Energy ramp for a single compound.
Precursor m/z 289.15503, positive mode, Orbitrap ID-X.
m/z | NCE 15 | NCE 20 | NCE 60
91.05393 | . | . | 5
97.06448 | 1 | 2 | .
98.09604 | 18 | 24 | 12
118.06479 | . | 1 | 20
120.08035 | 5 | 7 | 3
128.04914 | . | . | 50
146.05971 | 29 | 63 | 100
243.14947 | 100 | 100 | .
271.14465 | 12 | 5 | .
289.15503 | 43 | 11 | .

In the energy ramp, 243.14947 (C15H19N2O+) starts as the base peak and 146.05971 (C9H8NO+) ends as it.
Q: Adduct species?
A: [M+H]+
Q: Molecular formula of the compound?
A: C16H20N2O3
Q: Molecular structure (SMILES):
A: OC(=O)C1(NC(=O)N2CCc3ccccc32)CCCCC1
